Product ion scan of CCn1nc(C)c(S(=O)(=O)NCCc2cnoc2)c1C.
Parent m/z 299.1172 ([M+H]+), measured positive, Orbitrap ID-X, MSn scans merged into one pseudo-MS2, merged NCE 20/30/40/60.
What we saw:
peak_list = [(187.054,1.00,"C7H11N2O2S+"),(299.118,0.48,"C12H19N4O3S+"),(70.065,0.35,"C4H8N+"),(42.034,0.26,"C2H4N+"),(125.107,0.17,"C7H13N2+"),(67.054,0.12),(95.060,0.10,"C5H7N2+"),(109.076,0.09,"C6H9N2+"),(112.063,0.08,"C5H8N2O+"),(97.076,0.08,"C5H9N2+"),(139.087,0.07),(65.038,0.07)]
